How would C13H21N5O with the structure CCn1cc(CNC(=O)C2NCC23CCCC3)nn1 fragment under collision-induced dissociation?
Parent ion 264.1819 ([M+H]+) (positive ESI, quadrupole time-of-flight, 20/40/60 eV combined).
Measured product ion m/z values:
77.039 | 31 <C6H5+>
79.055 | 45 <C6H7+>
81.071 | 23 <C6H9+>
82.066 | 22 <C5H8N+>
91.055 | 5 <C7H7+>
93.071 | 6 <C7H9+>
95.086 | 9 <C7H11+>
99.092 | 9 <C5H11N2+>
100.076 | 10
109.065 | 57 <C7H9O+>
110.097 | 82 <C7H12N+>
127.098 | 100 <C5H11N4+>
155.118 | 5 <C8H15N2O+>
235.156 | 32 <C12H19N4O+>
264.182 | 66 <C13H22N5O+>
